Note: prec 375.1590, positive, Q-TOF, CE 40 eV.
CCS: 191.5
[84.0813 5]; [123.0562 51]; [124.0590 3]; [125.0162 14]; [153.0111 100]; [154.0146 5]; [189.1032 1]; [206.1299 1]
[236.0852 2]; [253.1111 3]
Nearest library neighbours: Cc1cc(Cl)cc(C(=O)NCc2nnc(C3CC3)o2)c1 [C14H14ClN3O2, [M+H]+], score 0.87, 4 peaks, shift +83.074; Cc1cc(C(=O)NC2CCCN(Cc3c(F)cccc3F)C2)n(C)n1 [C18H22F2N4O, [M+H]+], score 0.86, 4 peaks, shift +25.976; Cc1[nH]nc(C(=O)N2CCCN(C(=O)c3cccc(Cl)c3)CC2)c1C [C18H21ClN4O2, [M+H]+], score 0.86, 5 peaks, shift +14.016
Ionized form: [M+H]+
Candidate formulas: C15H32FO3PS2 (+0.7 ppm), C19H23ClN4O2 (+2.1 ppm), C17H28ClN2O3P (-2.4 ppm), C11H28Cl2N8S (-4.7 ppm), C24H23ClN2 (-8.7 ppm); 102 CHNOPSFCl formulas within 10 ppm
Formula: C19H23ClN4O2
Assigned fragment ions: 253.1111 C13H18ClN2O+, 153.0111 C8H6ClO+, 125.0162 C7H6Cl+, 123.0562 C6H7N2O+, 84.0813 C5H10N+
Canonical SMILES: O=C(NC1CC(C)N(C(=O)c2cc(CC)n[nH]2)C1)c1c(C)cccc1Cl
Compound: 2-chloro-N-[1-(3-ethyl-1H-pyrazole-5-carbonyl)-5-methylpyrrolidin-3-yl]-6-methylbenzamide
